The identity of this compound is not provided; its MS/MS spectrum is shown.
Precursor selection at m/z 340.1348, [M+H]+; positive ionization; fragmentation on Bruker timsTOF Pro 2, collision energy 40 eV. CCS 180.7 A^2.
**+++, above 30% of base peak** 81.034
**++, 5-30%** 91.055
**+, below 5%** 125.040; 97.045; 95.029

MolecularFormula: C20H18FNO3. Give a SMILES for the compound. O=C(COc1ccc(F)cc1)N(Cc1ccccc1)Cc1ccco1. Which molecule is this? N-benzyl-2-(4-fluorophenoxy)-N-[(furan-2-yl)methyl]acetamide.
